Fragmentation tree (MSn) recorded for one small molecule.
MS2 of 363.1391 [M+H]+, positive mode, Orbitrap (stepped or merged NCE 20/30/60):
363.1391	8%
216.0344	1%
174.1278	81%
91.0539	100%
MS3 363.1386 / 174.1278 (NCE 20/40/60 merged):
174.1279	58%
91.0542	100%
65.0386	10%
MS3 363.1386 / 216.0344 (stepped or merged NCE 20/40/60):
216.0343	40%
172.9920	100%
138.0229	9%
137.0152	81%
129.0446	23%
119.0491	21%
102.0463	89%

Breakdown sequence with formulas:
C20H25Cl2N2+, minus C8H9Cl2N gives C12H16N+
C20H25Cl2N2+, minus C10H13N gives C10H12Cl2N+
formula	C20H24Cl2N2
name	NAE-IN-M22
smiles	Clc1ccc(CCNC2CCN(Cc3ccccc3)CC2)c(Cl)c1
